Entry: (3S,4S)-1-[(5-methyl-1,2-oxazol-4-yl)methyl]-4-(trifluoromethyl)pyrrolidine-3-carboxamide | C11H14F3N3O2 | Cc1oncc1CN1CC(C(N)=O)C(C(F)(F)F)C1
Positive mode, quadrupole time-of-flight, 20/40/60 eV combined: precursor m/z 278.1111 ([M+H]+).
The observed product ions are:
68.0496 29 C4H6N+
89.0199 3 C4H3F2+
91.0344 3 C4H5F2+
96.0447 100 C5H6NO+
98.0397 5
109.0261 4 C4H4F3+
138.0528 32 C5H7F3N+
154.0485 10 C5H7F3NO+
166.0473 57 C6H7F3NO+
181.0576 3 C9H7F2N2+
183.0743 82 C6H10F3N2O+
278.1111 39 C11H15F3N3O2+
Ion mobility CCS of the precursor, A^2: 155.8
